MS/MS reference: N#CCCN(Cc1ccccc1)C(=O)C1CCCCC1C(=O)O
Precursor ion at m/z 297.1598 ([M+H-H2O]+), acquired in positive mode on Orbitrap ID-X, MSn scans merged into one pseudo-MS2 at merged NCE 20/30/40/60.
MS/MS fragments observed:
# minor (≤ 5 %)
51.0229 63.0229 81.0331 105.0697
# intermediate (5–30 %)
236.1071 253.1336 297.1604
# dominant (> 30 %)
65.0385 91.0540
